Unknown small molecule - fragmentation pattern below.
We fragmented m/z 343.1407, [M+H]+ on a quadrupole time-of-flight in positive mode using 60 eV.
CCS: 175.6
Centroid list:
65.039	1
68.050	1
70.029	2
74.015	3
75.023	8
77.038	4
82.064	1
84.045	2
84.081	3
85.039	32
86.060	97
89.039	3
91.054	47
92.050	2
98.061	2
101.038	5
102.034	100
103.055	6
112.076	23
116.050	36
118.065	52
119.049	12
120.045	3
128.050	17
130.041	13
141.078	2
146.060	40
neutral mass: 342.1328
precursor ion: C17H19N4O4+
fragments: 146.060 C9H8NO+; 118.065 C8H8N+; 116.050 C8H6N+; 112.076 C6H10NO+; 102.034 C7H4N+; 91.054 C7H7+; 86.060 C4H8NO+; 85.039 C3H5N2O+
formula: C17H18N4O4
rdbe: 11
groups: amide, nitrile, benzene ring, morpholine
smiles: Cc1nnc(C2COCCN2C(=O)C(C)Oc2cccc(C#N)c2)o1
